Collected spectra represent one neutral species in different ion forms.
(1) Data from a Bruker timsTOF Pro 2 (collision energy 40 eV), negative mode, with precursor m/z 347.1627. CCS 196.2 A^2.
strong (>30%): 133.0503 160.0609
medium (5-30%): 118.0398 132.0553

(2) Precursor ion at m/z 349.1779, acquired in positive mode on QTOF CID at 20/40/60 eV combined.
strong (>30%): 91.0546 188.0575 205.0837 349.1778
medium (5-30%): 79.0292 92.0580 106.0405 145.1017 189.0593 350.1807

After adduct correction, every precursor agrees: 348.1700 from 347.1627 as [M-H]-; 348.1706 from 349.1779 as [M+H]+.
1. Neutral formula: C19H20N6O
2. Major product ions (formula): from the [M+H]+ precursor, 205.0837 C8H9N6O+; 188.0575 C8H6N5O+; 145.1017 C11H13+; 91.0546 C7H7+; 79.0292 C4H3N2+
3. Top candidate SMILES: O=C(Nc1cnn(-c2ncccn2)c1)NC(c1ccccc1)C1CCC1
4. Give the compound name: 1-[cyclobutyl(phenyl)methyl]-3-[1-(pyrimidin-2-yl)-1H-pyrazol-4-yl]urea
